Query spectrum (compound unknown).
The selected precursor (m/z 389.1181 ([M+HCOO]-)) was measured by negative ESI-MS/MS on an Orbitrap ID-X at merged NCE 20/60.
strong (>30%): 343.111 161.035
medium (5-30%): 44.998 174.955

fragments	343.111 C18H19N2O3S-, 161.035 C8H5N2O2-
formula	C18H20N2O3S
smiles	CN1C(=O)C(C)(C)COc2ccc(NC(=O)Cc3cccs3)cc21
